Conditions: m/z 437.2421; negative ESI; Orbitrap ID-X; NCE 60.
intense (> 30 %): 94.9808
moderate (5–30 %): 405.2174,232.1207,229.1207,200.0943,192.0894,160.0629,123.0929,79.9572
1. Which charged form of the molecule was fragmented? [M-H]-
2. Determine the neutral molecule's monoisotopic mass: 438.2492
3. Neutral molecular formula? C22H30N8O2
4. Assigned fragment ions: 192.0894 C8H10N5O-, 160.0629 C7H6N5-, 123.0929 C7H11N2-
5. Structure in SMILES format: COCCn1cnc2c(N3CC4CN(C(=O)c5cc(C(C)(C)C)[nH]n5)CC4C3)ncnc21
